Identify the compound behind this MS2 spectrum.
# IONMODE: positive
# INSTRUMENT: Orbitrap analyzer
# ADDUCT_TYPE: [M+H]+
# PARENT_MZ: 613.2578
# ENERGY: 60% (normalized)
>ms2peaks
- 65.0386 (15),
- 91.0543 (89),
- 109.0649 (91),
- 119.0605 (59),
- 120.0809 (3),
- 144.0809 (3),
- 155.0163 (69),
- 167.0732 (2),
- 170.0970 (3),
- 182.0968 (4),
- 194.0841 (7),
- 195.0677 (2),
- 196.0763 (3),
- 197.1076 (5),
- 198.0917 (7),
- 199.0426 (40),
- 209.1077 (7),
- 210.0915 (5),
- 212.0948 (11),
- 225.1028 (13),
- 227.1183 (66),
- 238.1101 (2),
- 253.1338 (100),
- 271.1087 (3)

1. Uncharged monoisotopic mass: 612.2505
2. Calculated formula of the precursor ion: C32H41N2O8S+
3. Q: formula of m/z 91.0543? C7H7+
4. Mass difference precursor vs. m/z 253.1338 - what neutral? C16H24O7S
5. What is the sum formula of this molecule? C32H40N2O8S
6. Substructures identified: carbamate, benzene ring, pyridine
7. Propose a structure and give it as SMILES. Cc1ccc(S(=O)(=O)OCCOCCOCCOc2ccc(C=Cc3ccc(N(C)C(=O)OC(C)(C)C)cc3)cn2)cc1
